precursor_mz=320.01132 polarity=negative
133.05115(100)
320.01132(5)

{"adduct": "[M-H]-", "formula": "C13H9Cl2N5O", "smiles": "Cc1nnc2ccc(C(=O)Nc3cccc(Cl)c3Cl)nn12", "name": "N-(2,3-Dichlorophenyl)-3-methyl-[1,2,4]triazolo[4,3-b]pyridazine-6-carboxamide", "instrument": "Orbitrap ID-X", "collision_energy": "NCE 30%"}
